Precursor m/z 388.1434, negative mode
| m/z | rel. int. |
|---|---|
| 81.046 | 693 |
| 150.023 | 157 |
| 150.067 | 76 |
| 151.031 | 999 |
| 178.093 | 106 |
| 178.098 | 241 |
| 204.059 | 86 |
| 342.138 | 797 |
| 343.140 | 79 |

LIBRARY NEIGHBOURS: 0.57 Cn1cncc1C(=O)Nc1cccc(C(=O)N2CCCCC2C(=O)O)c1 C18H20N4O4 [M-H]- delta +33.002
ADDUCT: [M+HCOO]-
FORMULA: C17H18FN5O2
PRECURSOR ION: C18H19FN5O4-
FRAGMENTS: 342.138 C17H17FN5O2-; 204.059 C10H7FN3O-; 178.098 C9H12N3O-; 151.031 C7H4FN2O-; 81.046 C4H5N2-
SMILES: Cn1cc(C(=O)NC2CCN(c3nc4c(F)cccc4o3)CC2)cn1
NAME: N-[1-(4-fluoro-1,3-benzoxazol-2-yl)piperidin-4-yl]-1-methyl-1H-pyrazole-4-carboxamide
INSTRUMENT: Bruker timsTOF Pro 2
COLLISION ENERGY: 40 eV
CCS: 197.6
